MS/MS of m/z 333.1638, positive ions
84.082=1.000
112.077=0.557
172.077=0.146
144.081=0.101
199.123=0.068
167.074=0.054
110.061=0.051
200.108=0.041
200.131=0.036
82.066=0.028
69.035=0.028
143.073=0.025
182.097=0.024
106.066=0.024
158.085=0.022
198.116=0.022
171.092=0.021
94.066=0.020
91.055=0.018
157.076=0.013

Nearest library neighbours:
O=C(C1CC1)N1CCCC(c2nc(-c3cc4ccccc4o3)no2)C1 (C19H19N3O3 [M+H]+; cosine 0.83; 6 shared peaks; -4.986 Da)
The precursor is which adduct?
[M+H]+
Give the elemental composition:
C18H24N2O2S
Diagnostic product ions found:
84.082 = tetrahydropyridinium (piperidine type)
Rings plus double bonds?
8
Functional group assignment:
amide, thioether, benzene ring, piperidine
Molecular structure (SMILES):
CSCc1cccc(NC(=O)C2CCCN(C(=O)C3CC3)C2)c1
Instrument:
Bruker timsTOF Pro 2
CE:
60 eV
Collision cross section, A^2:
185.1
